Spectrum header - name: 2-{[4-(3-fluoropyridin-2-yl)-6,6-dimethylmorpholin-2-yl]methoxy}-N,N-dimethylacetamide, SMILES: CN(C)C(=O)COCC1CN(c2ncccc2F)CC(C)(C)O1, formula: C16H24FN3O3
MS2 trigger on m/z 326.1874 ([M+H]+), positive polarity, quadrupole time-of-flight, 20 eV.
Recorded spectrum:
>30%: [254.131 / 326.188]
5-30%: [151.067 / 223.124 / 308.177]
<5%: [86.061 / 125.051 / 142.087]
CCS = 171.0
